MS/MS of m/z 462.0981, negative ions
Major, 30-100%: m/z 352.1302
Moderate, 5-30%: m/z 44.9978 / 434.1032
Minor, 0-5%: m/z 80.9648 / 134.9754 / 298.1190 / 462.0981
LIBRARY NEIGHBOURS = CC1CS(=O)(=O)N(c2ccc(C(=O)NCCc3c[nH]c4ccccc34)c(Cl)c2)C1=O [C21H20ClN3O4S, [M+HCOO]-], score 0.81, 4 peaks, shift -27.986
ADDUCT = [M+HCOO]-
FORMULA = C19H19N3O6S
FRAGMENTS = 352.1302 C19H18N3O4-
SMILES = O=C(c1cccc(N2C(=O)CCS2(=O)=O)c1)N1CCN(C(=O)c2ccco2)CC1
INSTRUMENT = Orbitrap ID-X
COLLISION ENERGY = NCE 15%
